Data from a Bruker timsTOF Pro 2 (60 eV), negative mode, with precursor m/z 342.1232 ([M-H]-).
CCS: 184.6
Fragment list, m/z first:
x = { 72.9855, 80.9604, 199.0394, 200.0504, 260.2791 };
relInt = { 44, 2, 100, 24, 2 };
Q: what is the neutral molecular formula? C13H21N5O4S. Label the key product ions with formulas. 200.0504 C7H10N3O2S-. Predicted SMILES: CC(C)C(Sc1n[nH]c(=O)n1CC1CCCO1)C(=O)NC(N)=O.
